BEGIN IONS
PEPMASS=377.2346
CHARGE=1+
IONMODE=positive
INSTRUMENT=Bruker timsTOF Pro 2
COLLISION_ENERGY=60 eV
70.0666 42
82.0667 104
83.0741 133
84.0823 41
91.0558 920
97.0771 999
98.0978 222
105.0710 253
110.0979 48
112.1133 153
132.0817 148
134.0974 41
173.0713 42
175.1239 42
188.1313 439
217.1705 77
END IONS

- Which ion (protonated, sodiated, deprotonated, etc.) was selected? [M+H]+
- Exact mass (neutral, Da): 376.2263
- Composition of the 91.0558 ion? C7H7+
- Which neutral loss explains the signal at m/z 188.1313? C11H13N2O
- Which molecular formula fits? C23H28N4O
- DBE: 12
- Write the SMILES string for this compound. CCC1CN(CCc2nc3ccccc3c(=O)[nH]2)CCN1Cc1ccccc1
